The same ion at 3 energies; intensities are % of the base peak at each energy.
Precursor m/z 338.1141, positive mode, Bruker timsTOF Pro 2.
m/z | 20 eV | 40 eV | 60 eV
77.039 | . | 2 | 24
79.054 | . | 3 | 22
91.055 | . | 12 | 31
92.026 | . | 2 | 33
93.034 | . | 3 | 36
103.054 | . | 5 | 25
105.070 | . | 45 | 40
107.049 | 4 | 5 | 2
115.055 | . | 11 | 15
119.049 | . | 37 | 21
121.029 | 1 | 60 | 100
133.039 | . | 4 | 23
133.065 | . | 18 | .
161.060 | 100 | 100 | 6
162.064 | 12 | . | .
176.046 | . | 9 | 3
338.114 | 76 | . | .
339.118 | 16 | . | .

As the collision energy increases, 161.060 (C10H9O2+) gives way to 121.029 (C7H5O2+) as the dominant ion.
What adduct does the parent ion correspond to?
[M+H]+
Formula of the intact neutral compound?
C18H15N3O4
Give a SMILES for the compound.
C=CCOc1ccc(C(=O)Nc2ccc(-c3noc(=O)[nH]3)cc2)cc1
